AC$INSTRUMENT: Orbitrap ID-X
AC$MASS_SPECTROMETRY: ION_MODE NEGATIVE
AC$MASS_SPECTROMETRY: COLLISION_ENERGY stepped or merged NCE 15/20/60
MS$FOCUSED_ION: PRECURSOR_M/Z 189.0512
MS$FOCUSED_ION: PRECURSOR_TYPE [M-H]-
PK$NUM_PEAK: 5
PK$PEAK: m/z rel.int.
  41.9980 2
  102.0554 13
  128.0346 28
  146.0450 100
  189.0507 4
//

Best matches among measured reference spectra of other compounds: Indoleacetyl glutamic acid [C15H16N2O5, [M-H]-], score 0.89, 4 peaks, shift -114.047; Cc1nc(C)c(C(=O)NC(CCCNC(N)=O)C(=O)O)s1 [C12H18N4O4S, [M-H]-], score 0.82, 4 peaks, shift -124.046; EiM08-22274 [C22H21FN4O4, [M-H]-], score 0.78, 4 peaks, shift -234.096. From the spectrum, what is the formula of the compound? C6H10N2O5. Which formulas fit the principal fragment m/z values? 146.0450 C5H8NO4-; 128.0346 C5H6NO3-; 102.0554 C4H8NO2-. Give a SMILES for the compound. NC(=O)NC(CCC(=O)O)C(=O)O. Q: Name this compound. Carglumic acid. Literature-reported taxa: Homo sapiens, Caenorhabditis elegans.
